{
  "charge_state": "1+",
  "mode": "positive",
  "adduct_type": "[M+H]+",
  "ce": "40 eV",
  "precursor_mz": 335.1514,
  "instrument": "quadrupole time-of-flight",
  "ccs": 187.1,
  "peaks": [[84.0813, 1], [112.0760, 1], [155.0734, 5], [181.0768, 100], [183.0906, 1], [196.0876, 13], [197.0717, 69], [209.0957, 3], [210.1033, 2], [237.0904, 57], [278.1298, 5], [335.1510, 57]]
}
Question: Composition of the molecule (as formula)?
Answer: C19H18N4O2
Question: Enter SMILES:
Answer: c1(-c2ccc(-c3noc(C4(C)CCNC(=O)C4)n3)cn2)ccccc1
